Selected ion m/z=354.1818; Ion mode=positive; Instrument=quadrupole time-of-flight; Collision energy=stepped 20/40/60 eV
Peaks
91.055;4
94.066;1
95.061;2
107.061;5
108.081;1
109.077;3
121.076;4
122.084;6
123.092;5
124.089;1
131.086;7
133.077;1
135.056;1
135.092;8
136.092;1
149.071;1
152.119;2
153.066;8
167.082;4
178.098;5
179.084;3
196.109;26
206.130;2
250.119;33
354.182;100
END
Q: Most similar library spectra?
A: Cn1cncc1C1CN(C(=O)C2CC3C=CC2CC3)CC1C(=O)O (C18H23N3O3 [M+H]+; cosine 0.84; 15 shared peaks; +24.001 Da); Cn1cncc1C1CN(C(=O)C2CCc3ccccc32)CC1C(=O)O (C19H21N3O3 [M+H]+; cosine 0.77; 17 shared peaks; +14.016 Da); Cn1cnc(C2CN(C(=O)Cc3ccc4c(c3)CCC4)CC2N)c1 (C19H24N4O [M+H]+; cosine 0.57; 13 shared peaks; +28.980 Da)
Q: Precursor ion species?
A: [M+H]+
Q: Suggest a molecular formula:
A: C20H23N3O3
Q: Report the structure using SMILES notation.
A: Cn1cncc1C1CN(C(=O)C2CC(c3ccccc3)C2)CC1C(=O)O
